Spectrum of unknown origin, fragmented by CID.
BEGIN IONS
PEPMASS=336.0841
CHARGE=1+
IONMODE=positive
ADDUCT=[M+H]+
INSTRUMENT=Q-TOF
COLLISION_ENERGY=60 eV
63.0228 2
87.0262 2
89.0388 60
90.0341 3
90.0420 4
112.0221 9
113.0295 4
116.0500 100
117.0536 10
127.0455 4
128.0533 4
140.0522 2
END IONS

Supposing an [M+H]+ ion, M works out to 336.0841 - 1.0073 = 335.0768 Da.
formula_candidates=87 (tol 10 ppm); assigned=C15H17N3O2S2; error=+1.8 ppm; rdbe=9
Explaining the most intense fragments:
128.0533 C6H10NS+, loss of C9H8N2O2S
127.0455 C6H9NS+, loss of C9H9N2O2S
116.0500 C8H6N+, loss of C7H12N2O2S2
112.0221 C5H6NS+, loss of C10H12N2O2S
89.0388 C7H5+, loss of C8H13N3O2S2
Conclusion: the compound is CCc1cnc(CCNS(=O)(=O)Cc2cccc(C#N)c2)s1, formula C15H17N3O2S2.
